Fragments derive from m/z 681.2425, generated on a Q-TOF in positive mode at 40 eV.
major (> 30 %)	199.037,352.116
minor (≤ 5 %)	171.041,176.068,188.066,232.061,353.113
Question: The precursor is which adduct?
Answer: [2M+Na]+
Question: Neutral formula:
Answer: C18H19NO5
Question: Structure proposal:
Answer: CCc1oc(C(=O)NC(C(=O)O)c2ccc3c(c2)CCO3)cc1C
